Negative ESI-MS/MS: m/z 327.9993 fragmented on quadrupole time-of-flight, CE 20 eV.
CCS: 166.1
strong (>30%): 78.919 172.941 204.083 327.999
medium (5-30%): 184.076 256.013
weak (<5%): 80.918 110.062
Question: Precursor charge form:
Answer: [M-H]-
Question: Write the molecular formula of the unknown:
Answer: C13H13BrFNO3
Question: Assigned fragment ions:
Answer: 256.013 C11H12BrFN-; 204.083 C12H11FNO-; 184.076 C12H10NO-; 172.941 C6H3BrF-; 110.062 C6H8NO-; 78.919 Br-
Question: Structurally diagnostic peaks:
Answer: 78.919 = bromide
Question: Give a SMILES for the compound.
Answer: O=C(O)C1CCCCN1C(=O)c1ccc(Br)c(F)c1
